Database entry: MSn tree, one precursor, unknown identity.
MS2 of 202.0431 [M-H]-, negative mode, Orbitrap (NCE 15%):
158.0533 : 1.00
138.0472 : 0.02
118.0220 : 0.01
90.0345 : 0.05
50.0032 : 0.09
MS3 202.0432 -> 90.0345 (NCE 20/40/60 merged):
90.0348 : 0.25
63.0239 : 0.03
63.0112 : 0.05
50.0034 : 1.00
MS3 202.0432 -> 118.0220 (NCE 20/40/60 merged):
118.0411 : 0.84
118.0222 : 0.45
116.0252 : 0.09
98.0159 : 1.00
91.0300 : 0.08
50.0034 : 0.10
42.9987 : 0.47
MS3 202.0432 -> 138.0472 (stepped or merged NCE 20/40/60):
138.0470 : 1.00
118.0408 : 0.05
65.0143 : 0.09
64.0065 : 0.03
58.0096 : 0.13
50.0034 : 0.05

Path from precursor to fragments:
C7H6F2N3O2- -(C4H4O2)-> C3H2F2N3-
C7H6F2N3O2- -(CHFO2)-> C6H5FN3-
Molecular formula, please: C7H7F2N3O2. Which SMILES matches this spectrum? O=C(O)c1nnn(C2CC2)c1C(F)F.
